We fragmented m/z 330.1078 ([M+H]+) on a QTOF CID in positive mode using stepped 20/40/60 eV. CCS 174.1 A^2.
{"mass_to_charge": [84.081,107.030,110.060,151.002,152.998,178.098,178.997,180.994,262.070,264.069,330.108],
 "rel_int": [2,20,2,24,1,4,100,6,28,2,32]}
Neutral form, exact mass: 329.0998
Annotate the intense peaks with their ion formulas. 262.070 C14H13FNOS+, 178.997 C9H4FOS+, 151.002 C8H4FS+
Which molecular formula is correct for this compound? C17H16FN3OS
Total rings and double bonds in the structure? 11
Can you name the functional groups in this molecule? amide, benzene ring, piperidine, thiophene, pyrazole, aryl fluoride
What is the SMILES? O=C(c1cc2cc(F)ccc2s1)N1CCCC(n2cccn2)C1
